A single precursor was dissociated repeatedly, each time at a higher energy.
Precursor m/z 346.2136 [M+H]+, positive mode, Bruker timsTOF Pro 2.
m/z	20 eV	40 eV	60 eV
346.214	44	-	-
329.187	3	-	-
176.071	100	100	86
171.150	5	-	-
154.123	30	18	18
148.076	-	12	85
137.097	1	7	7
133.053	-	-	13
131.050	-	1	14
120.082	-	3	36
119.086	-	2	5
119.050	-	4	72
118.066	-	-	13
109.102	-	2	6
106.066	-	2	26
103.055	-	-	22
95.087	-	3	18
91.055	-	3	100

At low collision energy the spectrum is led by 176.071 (C10H10NO2+); at high energy, 91.055 (C7H7+) takes over.
FRAGMENTS	176.071 C10H10NO2+; 154.123 C9H16NO+; 148.076 C9H10NO+; 133.053 C8H7NO+; 131.050 C9H7O+; 120.082 C8H10N+; 119.050 C8H7O+; 118.066 C8H8N+
FORMULA	C19H27N3O3
SMILES	CC(NC(=O)CC1(CN)CCCCC1)c1ccc2c(c1)NC(=O)CO2
